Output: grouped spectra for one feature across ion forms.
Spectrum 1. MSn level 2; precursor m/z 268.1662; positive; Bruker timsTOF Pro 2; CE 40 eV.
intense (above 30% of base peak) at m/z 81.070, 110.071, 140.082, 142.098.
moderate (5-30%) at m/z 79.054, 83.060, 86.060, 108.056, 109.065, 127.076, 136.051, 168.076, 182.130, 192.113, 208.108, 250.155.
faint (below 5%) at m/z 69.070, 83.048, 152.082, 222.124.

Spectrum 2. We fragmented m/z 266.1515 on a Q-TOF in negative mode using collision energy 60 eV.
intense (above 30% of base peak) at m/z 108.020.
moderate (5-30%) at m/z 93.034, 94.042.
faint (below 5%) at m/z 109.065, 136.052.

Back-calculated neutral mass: 267.1589 from 268.1662 as [M+H]+, 267.1588 from 266.1515 as [M-H]-.
Q: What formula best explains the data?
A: C13H21N3O3
Q: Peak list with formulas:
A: from the [M-H]- precursor, 136.052 C6H6N3O-; 108.020 C4H2N3O-; 94.042 C4H4N3-; 93.034 C6H5O-
Q: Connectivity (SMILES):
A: COCCn1cc(NC(=O)C2CCOC(C)C2)cn1
